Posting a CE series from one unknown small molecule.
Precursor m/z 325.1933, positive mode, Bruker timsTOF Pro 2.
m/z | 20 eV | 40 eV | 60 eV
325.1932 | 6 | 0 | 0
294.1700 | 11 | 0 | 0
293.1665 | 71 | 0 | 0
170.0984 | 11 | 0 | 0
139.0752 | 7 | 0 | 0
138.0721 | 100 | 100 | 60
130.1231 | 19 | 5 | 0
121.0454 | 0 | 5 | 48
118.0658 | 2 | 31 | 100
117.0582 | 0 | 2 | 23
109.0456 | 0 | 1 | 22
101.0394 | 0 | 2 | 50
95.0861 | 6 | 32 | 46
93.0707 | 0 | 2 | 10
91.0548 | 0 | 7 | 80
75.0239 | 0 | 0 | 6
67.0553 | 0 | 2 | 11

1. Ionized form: [M+H]+
2. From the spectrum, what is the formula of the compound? C17H25FN2O3
3. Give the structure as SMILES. COC(CNC(=O)NC1CCCCC1CO)c1ccc(F)cc1
